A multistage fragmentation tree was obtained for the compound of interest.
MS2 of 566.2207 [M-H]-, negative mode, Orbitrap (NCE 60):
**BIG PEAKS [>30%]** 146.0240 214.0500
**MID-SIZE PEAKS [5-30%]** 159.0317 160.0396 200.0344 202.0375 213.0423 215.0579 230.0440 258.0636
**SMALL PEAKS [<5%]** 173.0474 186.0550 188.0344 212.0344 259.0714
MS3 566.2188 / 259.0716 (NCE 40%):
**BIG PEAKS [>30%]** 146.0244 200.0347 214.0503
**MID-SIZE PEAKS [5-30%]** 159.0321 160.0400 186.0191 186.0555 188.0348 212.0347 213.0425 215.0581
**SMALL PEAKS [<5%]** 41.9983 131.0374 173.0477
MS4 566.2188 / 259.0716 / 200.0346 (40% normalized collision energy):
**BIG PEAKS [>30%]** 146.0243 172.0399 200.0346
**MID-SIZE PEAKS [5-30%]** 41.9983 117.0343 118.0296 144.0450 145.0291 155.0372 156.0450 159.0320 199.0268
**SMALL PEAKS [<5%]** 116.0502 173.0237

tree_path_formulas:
C32H29FN5O4-, minus C19H18FN3 gives C13H11N2O4-, minus C2H5NO gives C11H6NO3-
- What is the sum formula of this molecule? C32H30FN5O4
- Best-matching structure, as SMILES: N#Cc1ccc(N2CCN(Cc3ccc(COc4cccc5c4CN(C4CCC(=O)NC4=O)C5=O)cc3)CC2)c(F)c1
- Name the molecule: Mezigdomide
